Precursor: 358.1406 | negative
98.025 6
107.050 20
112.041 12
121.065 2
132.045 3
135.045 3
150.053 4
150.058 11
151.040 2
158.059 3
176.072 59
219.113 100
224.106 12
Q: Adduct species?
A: [M-H]-
Q: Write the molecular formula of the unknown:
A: C18H21N3O5
Q: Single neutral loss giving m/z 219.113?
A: C6H5NO3
Q: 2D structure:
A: C1CN(C(=O)CN2C(=O)CCC2=O)CCN1C(=O)c1ccc(C)cc1O
Q: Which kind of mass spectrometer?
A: Bruker timsTOF Pro 2
Q: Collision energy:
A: 40 eV
Q: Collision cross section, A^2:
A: 184.6
